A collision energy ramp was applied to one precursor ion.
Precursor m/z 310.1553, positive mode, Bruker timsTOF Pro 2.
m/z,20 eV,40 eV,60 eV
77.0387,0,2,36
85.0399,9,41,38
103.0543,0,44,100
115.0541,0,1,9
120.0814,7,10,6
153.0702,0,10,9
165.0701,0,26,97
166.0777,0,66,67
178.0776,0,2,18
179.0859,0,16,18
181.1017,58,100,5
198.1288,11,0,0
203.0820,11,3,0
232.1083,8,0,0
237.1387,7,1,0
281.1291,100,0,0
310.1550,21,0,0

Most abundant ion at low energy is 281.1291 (C17H17N2O2+); at high energy it is 103.0543 (C8H7+).
ADDUCT: [M+H]+
FRAGMENTS: 281.1291 C17H17N2O2+, 203.0820 C11H11N2O2+, 198.1288 C14H16N+, 181.1017 C14H13+, 179.0859 C14H11+, 178.0776 C14H10+, 166.0777 C13H10+, 165.0701 C13H9+
FORMULA: C18H19N3O2
SMILES: c1cccc(C(CNC(=O)C2CNC(=O)N2)c2ccccc2)c1
